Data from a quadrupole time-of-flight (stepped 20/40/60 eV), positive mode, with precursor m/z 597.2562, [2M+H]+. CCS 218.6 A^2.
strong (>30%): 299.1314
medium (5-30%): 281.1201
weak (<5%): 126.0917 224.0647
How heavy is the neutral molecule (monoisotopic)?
298.1241
Neutral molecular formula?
C13H16F2N4O2
Calc. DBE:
7
Q: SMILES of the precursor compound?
CN1CCC(CNC(=O)c2cc(C(F)F)ncn2)CC1=O
